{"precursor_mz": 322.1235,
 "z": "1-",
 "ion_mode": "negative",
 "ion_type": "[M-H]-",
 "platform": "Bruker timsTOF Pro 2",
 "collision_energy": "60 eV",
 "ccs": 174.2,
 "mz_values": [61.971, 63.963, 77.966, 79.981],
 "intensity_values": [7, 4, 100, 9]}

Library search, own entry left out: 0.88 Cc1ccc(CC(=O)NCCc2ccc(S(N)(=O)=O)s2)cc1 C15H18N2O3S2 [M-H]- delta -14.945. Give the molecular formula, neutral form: C15H21N3O3S. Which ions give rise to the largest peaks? 79.981 H2NO2S-; 77.966 NO2S-; 63.963 O2S-; 61.971 NOS-. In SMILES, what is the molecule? NS(=O)(=O)N1CCCC1C(=O)NCC1(c2ccccc2)CC1.
